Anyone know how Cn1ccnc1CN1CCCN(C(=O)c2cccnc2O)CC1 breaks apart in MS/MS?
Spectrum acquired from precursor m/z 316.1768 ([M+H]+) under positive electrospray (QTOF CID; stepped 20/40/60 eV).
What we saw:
70.065, 34 C4H8N+; 94.029, 94 C5H4NO+; 95.061, 582 C5H7N2+; 97.077, 24 C5H9N2+; 113.108, 141 C6H13N2+; 121.040, 33 C6H5N2O+; 122.024, 500 C6H4NO2+; 147.056, 23 C8H7N2O+; 165.067, 118 C8H9N2O2+; 179.082, 93 C9H11N2O2+; 191.082, 584 C10H11N2O2+; 195.161, 52 C10H19N4+; 234.124, 426 C12H16N3O2+; 316.177, 999 C16H22N5O2+
